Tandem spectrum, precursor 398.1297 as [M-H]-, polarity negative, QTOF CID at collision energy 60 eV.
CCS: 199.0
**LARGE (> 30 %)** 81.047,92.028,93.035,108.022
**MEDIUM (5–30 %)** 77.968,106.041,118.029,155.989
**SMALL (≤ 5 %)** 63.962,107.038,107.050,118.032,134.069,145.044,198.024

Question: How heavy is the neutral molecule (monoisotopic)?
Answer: 399.1365
Question: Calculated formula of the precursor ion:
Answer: C19H20N5O3S-
Question: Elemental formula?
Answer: C19H21N5O3S
Question: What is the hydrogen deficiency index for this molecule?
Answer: 12
Question: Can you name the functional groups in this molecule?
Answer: sulfonamide; benzene ring
Question: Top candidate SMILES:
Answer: CC(NS(=O)(=O)c1ccc(OCc2ccccc2)cc1)c1nnnn1C1CC1
